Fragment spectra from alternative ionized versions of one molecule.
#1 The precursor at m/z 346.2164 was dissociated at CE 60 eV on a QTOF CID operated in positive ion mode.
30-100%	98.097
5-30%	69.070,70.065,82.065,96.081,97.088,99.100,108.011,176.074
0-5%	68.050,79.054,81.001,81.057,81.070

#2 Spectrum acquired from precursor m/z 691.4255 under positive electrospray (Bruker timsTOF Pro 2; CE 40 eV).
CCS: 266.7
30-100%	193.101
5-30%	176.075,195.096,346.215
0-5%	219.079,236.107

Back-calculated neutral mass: 345.2091 from 346.2164 as [M+H]+, 345.2091 from 691.4255 as [2M+H]+.
Q: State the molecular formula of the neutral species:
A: C16H31N3O3S
Q: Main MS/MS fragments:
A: from the [2M+H]+ precursor, 346.215 C16H32N3O3S+; 219.079 C8H15N2O3S+; 176.075 C7H14NO2S+
Q: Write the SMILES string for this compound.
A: CC1CN(S(C)(=O)=O)CCC1NC(=O)NC1CCCCCCC1
